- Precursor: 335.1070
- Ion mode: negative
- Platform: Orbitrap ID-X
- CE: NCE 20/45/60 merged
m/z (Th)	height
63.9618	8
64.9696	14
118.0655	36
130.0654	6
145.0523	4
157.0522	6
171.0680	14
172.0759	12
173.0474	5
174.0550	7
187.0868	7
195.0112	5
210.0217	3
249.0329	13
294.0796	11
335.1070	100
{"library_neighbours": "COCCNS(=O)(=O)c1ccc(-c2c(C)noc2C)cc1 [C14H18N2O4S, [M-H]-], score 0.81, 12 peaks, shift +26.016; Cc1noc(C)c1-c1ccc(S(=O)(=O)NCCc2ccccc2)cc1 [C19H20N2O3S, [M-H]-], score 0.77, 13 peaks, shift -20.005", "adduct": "[M-H]-", "candidate_formulas": "C16H20N2O4S (-0.3 ppm), C11H21ClN6O2S (+2.2 ppm), C8H20Cl2F2N8 (-4.0 ppm); 42 CHNOPSFCl formulas within 5 ppm", "formula": "C16H20N2O4S", "smiles": "Cc1noc(C)c1-c1ccc(S(=O)(=O)NCC2CCCO2)cc1", "name": "4-(3,5-DIMETHYL-1,2-OXAZOL-4-YL)-N-[(OXOLAN-2-YL)METHYL]BENZENE-1-SULFONAMIDE"}
